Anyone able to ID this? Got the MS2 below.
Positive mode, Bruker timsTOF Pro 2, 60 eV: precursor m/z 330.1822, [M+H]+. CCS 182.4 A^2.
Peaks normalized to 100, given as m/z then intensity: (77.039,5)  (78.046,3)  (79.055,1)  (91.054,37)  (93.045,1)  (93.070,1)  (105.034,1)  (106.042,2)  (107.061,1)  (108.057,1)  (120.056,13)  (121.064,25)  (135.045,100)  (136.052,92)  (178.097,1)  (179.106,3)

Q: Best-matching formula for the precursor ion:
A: C18H24N3O3+
Q: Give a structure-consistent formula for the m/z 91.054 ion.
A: C7H7+
Q: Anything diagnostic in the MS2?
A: 91.054 = benzyl/tropylium, 77.039 = phenyl
Q: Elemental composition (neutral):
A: C18H23N3O3
Q: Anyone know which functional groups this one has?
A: methoxy, aniline nitrogen, benzene ring, pyridine, morpholine
Q: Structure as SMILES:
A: COc1cccc(CNc2ccc(N3CCOCC3)cn2)c1OC
Q: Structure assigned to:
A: N-[(2,3-dimethoxyphenyl)methyl]-5-(morpholin-4-yl)pyridin-2-amine
